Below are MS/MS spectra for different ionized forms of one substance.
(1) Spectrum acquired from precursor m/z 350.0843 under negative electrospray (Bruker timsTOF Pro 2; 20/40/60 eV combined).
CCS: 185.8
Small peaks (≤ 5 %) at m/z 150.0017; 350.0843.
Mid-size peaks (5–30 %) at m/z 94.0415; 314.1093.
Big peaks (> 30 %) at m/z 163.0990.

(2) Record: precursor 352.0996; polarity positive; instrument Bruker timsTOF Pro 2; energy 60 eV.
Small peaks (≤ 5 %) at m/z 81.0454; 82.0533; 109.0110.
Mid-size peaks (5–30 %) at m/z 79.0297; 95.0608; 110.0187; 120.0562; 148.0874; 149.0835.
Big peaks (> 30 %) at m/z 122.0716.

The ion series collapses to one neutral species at 351.0916 from 350.0843 as [M-H]-; 351.0923 from 352.0996 as [M+H]+.
FORMULA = C15H18ClN5OS
FRAGMENTS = from the [M+H]+ precursor, 148.0874 C8H10N3+, 122.0716 C6H8N3+, 120.0562 C6H6N3+, 95.0608 C5H7N2+, 79.0297 C4H3N2+
SMILES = O=C(NCCc1ccc(Cl)s1)N1CCN(c2cnccn2)CC1
